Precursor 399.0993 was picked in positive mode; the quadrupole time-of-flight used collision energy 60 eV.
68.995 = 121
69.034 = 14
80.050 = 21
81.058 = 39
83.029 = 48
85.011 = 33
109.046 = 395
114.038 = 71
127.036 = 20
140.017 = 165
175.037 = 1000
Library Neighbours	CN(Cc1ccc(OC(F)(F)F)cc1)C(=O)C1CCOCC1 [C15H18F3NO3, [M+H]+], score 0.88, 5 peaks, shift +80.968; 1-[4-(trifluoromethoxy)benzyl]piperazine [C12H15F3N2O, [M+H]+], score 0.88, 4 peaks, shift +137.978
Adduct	[M+H]+
Neutral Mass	398.0912
Candidate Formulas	C21H11FN6O2 (-1.8 ppm), C18H17F3N2O3S (+2.1 ppm), C14H21F6O2PS (+4.1 ppm); 216 CHNOPSFCl formulas within 10 ppm
Formula	C18H17F3N2O3S
Precursor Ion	C18H18F3N2O3S+
Rdbe	10
Smiles	Cc1cc(NC(=O)C2CC2)sc1C(=O)NCc1ccc(OC(F)(F)F)cc1
